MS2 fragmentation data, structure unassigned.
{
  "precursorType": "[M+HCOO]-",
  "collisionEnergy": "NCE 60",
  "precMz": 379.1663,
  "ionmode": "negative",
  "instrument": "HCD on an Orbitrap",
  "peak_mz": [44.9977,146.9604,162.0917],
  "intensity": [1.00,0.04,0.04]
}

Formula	C21H22N2O2
Smiles	CC(=O)N1C=Cc2ccccc2C1CC(=O)NC(C)c1ccccc1
